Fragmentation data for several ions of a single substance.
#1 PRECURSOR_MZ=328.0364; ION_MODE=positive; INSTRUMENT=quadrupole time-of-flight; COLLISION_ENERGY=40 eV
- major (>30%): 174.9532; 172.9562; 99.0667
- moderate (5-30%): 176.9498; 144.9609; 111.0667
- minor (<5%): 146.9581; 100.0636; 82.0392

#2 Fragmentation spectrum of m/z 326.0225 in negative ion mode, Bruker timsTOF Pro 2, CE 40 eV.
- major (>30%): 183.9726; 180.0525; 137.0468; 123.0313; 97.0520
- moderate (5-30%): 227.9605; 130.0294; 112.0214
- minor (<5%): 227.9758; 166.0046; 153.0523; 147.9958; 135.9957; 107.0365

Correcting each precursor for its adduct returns 327.0291 from 328.0364 as [M+H]+; 327.0298 from 326.0225 as [M-H]-.
FORMULA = C12H11Cl2N5O2
FRAGMENTS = from the [M-H]- precursor, 183.9726 C8H4Cl2N-, 180.0525 C6H6N5O2-, 137.0468 C5H5N4O-, 123.0313 C4H3N4O-, 97.0520 C3H5N4-
SMILES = Cc1nc(NC(=O)CNC(=O)c2ccc(Cl)cc2Cl)n[nH]1
